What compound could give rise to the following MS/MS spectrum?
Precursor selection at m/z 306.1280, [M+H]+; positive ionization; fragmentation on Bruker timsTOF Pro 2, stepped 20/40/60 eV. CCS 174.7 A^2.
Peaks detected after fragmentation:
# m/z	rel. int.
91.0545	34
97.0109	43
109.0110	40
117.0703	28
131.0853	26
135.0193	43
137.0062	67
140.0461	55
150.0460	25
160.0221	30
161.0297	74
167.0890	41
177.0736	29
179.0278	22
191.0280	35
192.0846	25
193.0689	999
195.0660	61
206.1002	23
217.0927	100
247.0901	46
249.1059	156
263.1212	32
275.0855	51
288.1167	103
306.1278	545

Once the [M+H]+ adduct is accounted for, M = 306.1280 - 1.0073 = 305.1207 Da.
Of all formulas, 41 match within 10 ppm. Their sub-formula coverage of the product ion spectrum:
C12H20FN3O3S -0.7 ppm, 83%
C9H18F3N3O5 +2.8 ppm, 84%
C15H19N3O2S +3.0 ppm, 97%
C8H16FN9OS +8.1 ppm, 96%
Parsimony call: C15H19N3O2S (+3.0 ppm, RDBE 8) beats C8H16FN9OS, which covers the fragments equally but needs more heteroatom kinds.
Fragments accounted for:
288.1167 C15H18N3OS+, loss of water (H2O)
275.0855 C14H15N2O2S+, loss of methylamine (CH5N)
249.1059 C13H17N2OS+, loss of C2H3NO
247.0901 C13H15N2OS+, loss of C2H5NO
167.0890 C10H15S+, loss of C5H5N3O2
140.0461 C5H6N3O2+, loss of C10H14S
97.0109 C5H5S+, loss of C10H15N3O2
Output: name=2-[5-(5,5-dimethyl-4,5,6,7-tetrahydro-1-benzothiophen-2-yl)-1,2,4-oxadiazol-3-yl]-N-methylacetamide; formula=C15H19N3O2S; smiles=CNC(=O)Cc1noc(-c2cc3c(s2)CCC(C)(C)C3)n1
